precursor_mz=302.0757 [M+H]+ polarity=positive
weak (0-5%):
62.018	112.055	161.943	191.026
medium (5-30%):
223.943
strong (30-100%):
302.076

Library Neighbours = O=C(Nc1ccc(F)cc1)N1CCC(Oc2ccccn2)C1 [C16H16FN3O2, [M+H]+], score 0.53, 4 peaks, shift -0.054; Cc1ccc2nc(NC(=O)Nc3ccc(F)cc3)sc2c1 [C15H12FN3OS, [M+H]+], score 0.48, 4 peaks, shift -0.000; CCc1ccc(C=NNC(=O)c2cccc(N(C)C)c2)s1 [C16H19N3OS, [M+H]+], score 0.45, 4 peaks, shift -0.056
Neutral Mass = 301.0685
Candidate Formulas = C15H12FN3OS (-0.3 ppm), C13H14F2NO3P (+1.6 ppm), C12H13F2N3O2S (-4.1 ppm), C10H7F4N7 (-4.9 ppm); 24 CHNOPSFCl formulas within 5 ppm
Formula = C15H12FN3OS
Rdbe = 11
Smiles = Cc1nc2cc(NC(=O)c3ncc(F)cc3C)ccc2s1
Instrument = Orbitrap ID-X
Collision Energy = 20% (normalized)
